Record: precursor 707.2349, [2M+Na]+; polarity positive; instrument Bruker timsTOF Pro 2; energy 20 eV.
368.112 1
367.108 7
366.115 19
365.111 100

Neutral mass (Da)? 342.1214. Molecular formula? C16H20F2N2O2S.
